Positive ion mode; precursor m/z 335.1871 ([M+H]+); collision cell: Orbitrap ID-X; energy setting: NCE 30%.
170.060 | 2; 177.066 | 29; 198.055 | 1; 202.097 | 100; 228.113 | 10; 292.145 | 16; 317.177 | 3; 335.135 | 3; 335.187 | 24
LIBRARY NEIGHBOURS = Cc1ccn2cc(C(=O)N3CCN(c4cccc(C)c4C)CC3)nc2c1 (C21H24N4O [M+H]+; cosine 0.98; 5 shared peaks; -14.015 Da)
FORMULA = C20H22N4O
FRAGMENTS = 292.145 C18H18N3O+, 228.113 C13H14N3O+, 202.097 C11H12N3O+
RDBE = 12
GROUPS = amide; aniline nitrogen; benzene ring; pyridine; piperazine; imidazole
SMILES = Cc1ccc2nc(C(=O)N3CCN(c4ccccc4C)CC3)cn2c1
NAME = 1-{6-METHYLIMIDAZO[1,2-A]PYRIDINE-2-CARBONYL}-4-(2-METHYLPHENYL)PIPERAZINE
